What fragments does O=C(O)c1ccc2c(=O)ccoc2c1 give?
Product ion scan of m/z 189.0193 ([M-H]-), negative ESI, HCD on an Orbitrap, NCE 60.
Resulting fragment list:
89.0397:999 75.0240:338 68.9981:334 101.0398:286 117.0348:263 145.0296:245
